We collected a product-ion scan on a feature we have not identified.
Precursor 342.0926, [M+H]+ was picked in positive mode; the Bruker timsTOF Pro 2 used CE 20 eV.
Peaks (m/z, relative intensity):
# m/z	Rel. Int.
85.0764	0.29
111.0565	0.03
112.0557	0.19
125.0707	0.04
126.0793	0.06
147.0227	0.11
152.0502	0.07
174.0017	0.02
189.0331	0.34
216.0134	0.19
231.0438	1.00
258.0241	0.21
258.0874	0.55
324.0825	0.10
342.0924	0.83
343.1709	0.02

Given [M+H]+, one obtains M = 342.0926 - 1.0073 = 341.0853 Da.
Taking C14H16FN3O4S from the 86 candidates at 10 ppm (+2.3 ppm error, RDBE 8).
Breaking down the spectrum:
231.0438 C8H11N2O4S+, loss of C6H6FN
216.0134 C8H7FNO3S+, loss of C6H10N2O
189.0331 C6H9N2O3S+, loss of C8H8FNO
112.0557 C6H7FN+, loss of C8H10N2O4S
85.0764 C4H9N2+, loss of C10H8FNO4S
The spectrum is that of N-(3-fluorophenyl)-2-[(3-propyl-1,2,4-oxadiazol-5-yl)methanesulfonyl]acetamide, C14H16FN3O4S, SMILES N(C(=O)CS(=O)(=O)Cc1nc(CCC)no1)c1cccc(F)c1.
